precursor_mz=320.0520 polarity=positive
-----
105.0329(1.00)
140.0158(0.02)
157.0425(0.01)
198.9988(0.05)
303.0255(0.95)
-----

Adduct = [M+H]+
Neutral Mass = 319.0449
Formula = C14H13N3O2S2
Fragments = 303.0255 C14H11N2O2S2+, 198.9988 C7H7N2OS2+, 105.0329 C7H5O+
Neutral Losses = H3N (ammonia) to 303.0255
Groups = amide, benzene ring, thiophene
Smiles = C(N)(=O)c1cc(C)sc1NC(=S)NC(=O)c1ccccc1
Instrument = Orbitrap ID-X
Collision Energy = NCE 15
